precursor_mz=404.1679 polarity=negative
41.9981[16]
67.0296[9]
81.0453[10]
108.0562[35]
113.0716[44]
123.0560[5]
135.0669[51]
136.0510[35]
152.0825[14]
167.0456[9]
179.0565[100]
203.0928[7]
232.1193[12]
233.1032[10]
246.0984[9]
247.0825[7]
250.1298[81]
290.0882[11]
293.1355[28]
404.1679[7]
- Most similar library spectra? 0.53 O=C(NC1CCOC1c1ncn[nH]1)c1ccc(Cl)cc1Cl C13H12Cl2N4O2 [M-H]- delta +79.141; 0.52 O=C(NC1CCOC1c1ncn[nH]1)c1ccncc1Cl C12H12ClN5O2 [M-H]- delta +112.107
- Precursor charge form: [M-H]-
- Top-ranked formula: C17H23N7O5
- What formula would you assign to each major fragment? 293.1355 C12H17N6O3-, 250.1298 C11H16N5O2-, 179.0565 C7H7N4O2-, 152.0825 C7H10N3O-, 136.0510 C6H6N3O-, 113.0716 C5H9N2O-, 108.0562 C5H6N3-, 41.9981 CNO-
- Superclass/class: Amino acids, peptides, and analogues
- What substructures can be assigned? amide, imide, urea, pyrrolidine, imidazole
- Candidate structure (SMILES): CN1C(=O)CC(C(=O)NC(Cc2cnc[nH]2)C(=O)N2CCCC2C(N)=O)NC1=O
- What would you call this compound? Taltirelin
- Instrument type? Orbitrap ID-X
- Energy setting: NCE 20/30/60 merged
